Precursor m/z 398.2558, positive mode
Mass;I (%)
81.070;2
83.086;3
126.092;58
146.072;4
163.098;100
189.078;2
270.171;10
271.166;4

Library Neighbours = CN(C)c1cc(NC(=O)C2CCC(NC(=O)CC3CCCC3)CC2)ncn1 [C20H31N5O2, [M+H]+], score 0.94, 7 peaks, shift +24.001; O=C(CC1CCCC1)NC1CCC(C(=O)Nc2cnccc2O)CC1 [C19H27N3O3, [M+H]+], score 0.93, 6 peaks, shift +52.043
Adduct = [M+H]+
Neutral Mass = 397.2478
Formula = C22H31N5O2
Smiles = Cc1[nH]c2ncnc(NC(=O)C3CCC(NC(=O)CC4CCCC4)CC3)c2c1C
Instrument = Bruker timsTOF Pro 2
Collision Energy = 40 eV
Ccs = 198.6
